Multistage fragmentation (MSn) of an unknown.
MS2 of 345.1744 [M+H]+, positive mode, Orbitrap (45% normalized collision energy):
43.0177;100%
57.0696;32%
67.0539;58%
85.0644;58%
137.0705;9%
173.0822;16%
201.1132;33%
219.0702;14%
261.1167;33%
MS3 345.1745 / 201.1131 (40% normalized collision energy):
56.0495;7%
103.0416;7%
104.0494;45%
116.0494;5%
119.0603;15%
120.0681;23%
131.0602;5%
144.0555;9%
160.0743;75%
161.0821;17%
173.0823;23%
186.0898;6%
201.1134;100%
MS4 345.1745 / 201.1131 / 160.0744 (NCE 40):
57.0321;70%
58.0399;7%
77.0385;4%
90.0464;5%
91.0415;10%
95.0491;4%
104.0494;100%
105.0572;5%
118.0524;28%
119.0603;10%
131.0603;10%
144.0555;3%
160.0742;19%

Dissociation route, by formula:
C18H25N4OS+, minus C7H12OS gives C11H13N4+, minus C3H5 gives C8H8N4+
- Molecular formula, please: C18H24N4OS
- Annotated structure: CC1CN(c2nnc(-c3ccccc3)n2CC2CCCO2)CCS1
